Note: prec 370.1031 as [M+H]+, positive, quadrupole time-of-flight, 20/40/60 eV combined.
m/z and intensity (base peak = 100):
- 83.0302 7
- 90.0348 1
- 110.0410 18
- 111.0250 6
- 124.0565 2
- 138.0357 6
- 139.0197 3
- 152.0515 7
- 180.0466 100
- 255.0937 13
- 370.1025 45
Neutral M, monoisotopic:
369.0947
Parent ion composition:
C19H17FN3O2S+
Determine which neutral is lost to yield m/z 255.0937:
C4H5NOS
Molecular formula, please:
C19H16FN3O2S
Annotated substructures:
amide; benzene ring; thiazole; aryl fluoride
Assigned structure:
CC(=O)Nc1ccc(F)c(C(=O)N(c2ccccc2)c2nc(C)cs2)c1
